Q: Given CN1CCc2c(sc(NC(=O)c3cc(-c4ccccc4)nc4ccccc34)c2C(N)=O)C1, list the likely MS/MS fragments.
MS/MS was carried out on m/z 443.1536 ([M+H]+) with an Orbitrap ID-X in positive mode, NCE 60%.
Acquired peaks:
Strong, > 30 %: [383.085 [C23H15N2O2S+], 275.082]
Medium, 5–30 %: [355.090 [C22H15N2OS+], 291.059, 231.092 [C16H11N2+], 205.089 [C15H11N+], 152.053 [C8H10NS+]]
Weak, ≤ 5 %: [426.127 [C25H20N3O2S+]]
